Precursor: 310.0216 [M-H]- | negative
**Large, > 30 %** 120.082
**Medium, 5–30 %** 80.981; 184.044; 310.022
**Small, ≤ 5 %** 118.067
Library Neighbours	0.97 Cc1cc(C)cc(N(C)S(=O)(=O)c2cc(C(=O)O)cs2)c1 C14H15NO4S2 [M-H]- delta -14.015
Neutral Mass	311.0286
Candidate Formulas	C9H10FNO10 (0.0 ppm), C13H13NO4S2 (+0.9 ppm), C5H13Cl2F2N7S (-3.1 ppm), C6H16ClFN3O4PS (+5.5 ppm), C9H9N7O2S2 (+9.5 ppm); 66 CHNOPSFCl formulas within 10 ppm
Formula	C13H13NO4S2
Fragments	184.044 C8H10NO2S-; 120.082 C8H10N-; 80.981 C4HS-
Rdbe	8
Groups	carboxylic acid, aniline nitrogen, sulfonamide, benzene ring, thiophene
Smiles	O=S(=O)(Nc1ccc(C)c(C)c1)c1cc(C(=O)O)cs1
Instrument	Bruker timsTOF Pro 2
Collision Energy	stepped 20/40/60 eV
Ccs	169.3
